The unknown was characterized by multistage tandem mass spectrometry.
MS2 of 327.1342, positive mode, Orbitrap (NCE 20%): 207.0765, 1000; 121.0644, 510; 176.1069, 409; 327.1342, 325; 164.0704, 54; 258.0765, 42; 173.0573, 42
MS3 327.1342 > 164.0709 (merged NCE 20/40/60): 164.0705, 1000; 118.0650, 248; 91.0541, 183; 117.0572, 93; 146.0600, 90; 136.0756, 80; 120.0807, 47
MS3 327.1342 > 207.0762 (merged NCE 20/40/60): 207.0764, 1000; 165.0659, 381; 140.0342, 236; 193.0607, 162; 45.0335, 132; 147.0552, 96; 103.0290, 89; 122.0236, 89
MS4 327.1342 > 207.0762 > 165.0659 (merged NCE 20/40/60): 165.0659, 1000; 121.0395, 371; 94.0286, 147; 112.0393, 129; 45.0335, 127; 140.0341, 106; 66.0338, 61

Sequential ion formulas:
C18H19N2O4+ -(C9H9NO2)-> C9H10NO2+
C18H19N2O4+ -(C8H8O)-> C10H11N2O3+ -(C2H2O)-> C8H9N2O2+
Q: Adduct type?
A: [M+H]+
Q: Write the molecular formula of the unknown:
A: C18H18N2O4
Q: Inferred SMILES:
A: c1cccc(OC)c1CN(C(=O)c1cncc(C(=O)O)c1)C1CC1
